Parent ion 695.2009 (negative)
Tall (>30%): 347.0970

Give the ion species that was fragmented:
[2M-H]-
Neutral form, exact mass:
348.1034
Assigned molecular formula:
C16H14F2N4O3
Parent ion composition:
C32H27F4N8O6-
Calculate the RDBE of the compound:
11
Instrument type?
Bruker timsTOF Pro 2
CE:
20 eV
Collision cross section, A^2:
250.4
